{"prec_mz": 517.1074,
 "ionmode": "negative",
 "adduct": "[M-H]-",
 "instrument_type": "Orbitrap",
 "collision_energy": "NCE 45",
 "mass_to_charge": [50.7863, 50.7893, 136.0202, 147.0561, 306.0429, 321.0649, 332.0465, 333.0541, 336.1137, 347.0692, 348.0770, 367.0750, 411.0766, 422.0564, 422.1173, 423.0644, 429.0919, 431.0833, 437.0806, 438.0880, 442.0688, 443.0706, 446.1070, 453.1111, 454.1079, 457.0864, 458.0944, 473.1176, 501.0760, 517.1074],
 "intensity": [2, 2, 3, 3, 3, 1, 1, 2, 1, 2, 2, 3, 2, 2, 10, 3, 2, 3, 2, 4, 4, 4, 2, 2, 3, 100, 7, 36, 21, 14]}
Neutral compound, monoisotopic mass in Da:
518.1157
Looking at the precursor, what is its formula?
C27H19ClFN4O4-
Which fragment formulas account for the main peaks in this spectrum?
501.0760 C26H15ClFN4O4-, 473.1176 C26H19ClFN4O2-, 457.0864 C25H15ClFN4O2-, 443.0706 C27H12ClN4O-, 306.0429 C17H9ClN3O-
Any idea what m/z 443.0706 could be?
C27H12ClN4O-
What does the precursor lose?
CO2 (carbon dioxide) to 473.1176
Composition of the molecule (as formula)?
C27H20ClFN4O4
Rings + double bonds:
19
Structural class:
Organoheterocyclic compounds > Benzazepines
Functional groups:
carboxylic acid; methoxy; aniline nitrogen; benzene ring; pyrimidine; aryl fluoride; aryl chloride
Proposed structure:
COc1cc(Nc2ncc3c(n2)-c2ccc(Cl)cc2C(c2c(F)cccc2OC)=NC3)ccc1C(=O)O
Common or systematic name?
Alisertib
